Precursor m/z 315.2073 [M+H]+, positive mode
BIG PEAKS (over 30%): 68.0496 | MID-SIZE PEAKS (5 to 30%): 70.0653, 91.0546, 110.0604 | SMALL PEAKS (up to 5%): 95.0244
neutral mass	314.1994
candidate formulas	C19H26N2O2 (+1.9 ppm), C18H31ClO2 (-3.9 ppm), C16H30N2O2S (-8.8 ppm); 18 CHNOPSFCl formulas within 10 ppm
formula	C19H26N2O2
diagnostic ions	91.0546 = benzyl/tropylium; 70.0653 = pyrrolinium (proline/pyrrolidine immonium)
name	3,5-dimethyl-4-{[3-(3-phenylpropoxy)pyrrolidin-1-yl]methyl}-1,2-oxazole
smiles	Cc1noc(C)c1CN1CCC(OCCCc2ccccc2)C1
instrument	Bruker timsTOF Pro 2
collision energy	60 eV
ccs	176.7
